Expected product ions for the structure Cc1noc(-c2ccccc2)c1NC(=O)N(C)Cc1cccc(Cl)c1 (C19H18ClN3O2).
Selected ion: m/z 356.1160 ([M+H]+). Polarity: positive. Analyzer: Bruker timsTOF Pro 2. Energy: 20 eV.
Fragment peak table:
125.016	100	C7H6Cl+
156.058	11	C8H11ClN+
182.037	6	C9H9ClNO+
201.059	7
299.096	4
313.111	3
356.118	7	C19H19ClN3O2+
CCS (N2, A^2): 180.8
